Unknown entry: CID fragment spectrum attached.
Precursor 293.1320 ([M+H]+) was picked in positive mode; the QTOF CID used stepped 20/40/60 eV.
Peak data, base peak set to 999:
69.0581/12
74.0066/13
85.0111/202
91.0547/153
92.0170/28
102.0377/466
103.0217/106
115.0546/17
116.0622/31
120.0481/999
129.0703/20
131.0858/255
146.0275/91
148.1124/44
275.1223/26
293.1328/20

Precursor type [M+H]+; M(neutral) = 293.1320 - 1.0073 = 292.1247 Da.
Within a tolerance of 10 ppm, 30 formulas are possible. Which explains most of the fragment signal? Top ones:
C15H20N2O2S +0.6 ppm, 100%
C12H21FN2O3S -3.3 ppm, 87%
C8H17FN8OS +5.9 ppm, 95%
Best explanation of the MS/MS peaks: C15H20N2O2S (+0.6 ppm, RDBE 7).
Main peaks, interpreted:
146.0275 C5H8NO2S+, loss of C10H13N
131.0858 C10H11+, loss of C5H10N2O2S
120.0481 C4H10NOS+, loss of C11H11NO
103.0217 C4H7OS+, loss of C11H14N2O
102.0377 C4H8NS+, loss of C11H13NO2
91.0547 C7H7+, loss of C8H14N2O2S; benzyl/tropylium
85.0111 C4H5S+, loss of C11H16N2O2
Substructures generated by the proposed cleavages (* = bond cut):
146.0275 *C(=O)NC1CCS(=O)C1
131.0858 *C1Cc2ccccc2C1C
120.0481 *NC1CCS(=O)C1
103.0217 *C1CCS(=O)C1
Matched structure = rac-3-[(1R,2S)-1-methyl-2,3-dihydro-1H-inden-2-yl]-1-(1-oxo-1lambda4-thiolan-3-yl)urea, C15H20N2O2S, CC1c2ccccc2CC1NC(=O)NC1CCS(=O)C1
